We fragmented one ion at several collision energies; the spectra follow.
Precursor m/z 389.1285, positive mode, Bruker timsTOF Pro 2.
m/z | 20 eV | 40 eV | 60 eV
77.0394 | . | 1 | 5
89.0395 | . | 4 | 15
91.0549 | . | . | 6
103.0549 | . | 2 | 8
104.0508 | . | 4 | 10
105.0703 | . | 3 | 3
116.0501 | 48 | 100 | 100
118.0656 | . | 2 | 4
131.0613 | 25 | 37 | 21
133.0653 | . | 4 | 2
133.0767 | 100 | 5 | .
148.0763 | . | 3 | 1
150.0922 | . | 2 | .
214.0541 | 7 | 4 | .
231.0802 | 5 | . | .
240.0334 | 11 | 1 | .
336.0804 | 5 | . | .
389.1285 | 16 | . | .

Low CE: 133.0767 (C8H9N2+) most intense. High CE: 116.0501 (C8H6N+) most intense.
State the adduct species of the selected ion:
[M+H]+
Formula:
C18H20N4O4S
Q: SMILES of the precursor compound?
COc1ccc(CCNC(=O)NCc2ccc(C#N)cc2)cc1S(N)(=O)=O
